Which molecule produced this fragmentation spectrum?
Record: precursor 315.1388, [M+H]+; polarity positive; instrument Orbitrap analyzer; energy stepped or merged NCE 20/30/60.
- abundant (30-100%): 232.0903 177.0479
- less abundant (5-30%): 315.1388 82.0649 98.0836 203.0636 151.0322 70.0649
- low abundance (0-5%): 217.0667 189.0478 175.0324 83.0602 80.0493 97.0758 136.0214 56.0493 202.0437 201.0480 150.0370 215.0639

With [M+H]+ as the ion type, we get M = 315.1388 - 1.0073 = 314.1315.
Even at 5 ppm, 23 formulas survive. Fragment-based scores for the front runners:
C9H17F3N6O3 +0.3 ppm, 95%
C15H18N6S +0.5 ppm, 99%
C14H20ClFN4O +1.8 ppm, 96%
C12H19FN6OS -3.1 ppm, 98%
The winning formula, C15H18N6S, shows a +0.5 ppm deviation and RDBE 10.
Product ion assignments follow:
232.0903 C12H14N3S+, loss of C3H5N3
203.0636 C11H11N2S+, loss of C4H8N4
177.0479 C9H9N2S+, loss of C6H10N4
151.0322 C7H7N2S+, loss of C8H12N4
98.0836 C5H10N2+, loss of C10H9N4S
82.0649 C5H8N+, loss of C10H11N5S
70.0649 C4H8N+, loss of C11H11N5S
The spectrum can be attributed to 3-{4-[(1-methyl-1H-1,2,4-triazol-5-yl)methyl]piperazin-1-yl}-1,2-benzothiazole, C15H18N6S, Cn1ncnc1CN1CCN(c2nsc3ccccc23)CC1.
Isomers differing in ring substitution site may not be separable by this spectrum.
